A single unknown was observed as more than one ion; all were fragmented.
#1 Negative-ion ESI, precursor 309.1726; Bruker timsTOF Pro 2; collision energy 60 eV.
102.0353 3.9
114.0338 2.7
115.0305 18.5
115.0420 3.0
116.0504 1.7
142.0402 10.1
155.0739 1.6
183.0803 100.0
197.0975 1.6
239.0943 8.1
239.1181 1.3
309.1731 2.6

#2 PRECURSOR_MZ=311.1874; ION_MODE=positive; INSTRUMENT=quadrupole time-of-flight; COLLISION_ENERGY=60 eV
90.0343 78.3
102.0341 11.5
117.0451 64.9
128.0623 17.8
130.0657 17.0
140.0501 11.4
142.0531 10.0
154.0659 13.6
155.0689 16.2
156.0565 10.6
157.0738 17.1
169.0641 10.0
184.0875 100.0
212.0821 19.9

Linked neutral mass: 310.1799 from 309.1726 as [M-H]-, 310.1801 from 311.1874 as [M+H]+
Formula	C18H22N4O
Fragments	from the [M+H]+ precursor, 212.0821 C12H10N3O+, 184.0875 C11H10N3+, 154.0659 C11H8N+, 130.0657 C9H8N+, 90.0343 C6H4N+
Smiles	O=C(c1ccc(-c2nc(C3CC3)n[nH]2)cc1)N1CCCCCC1
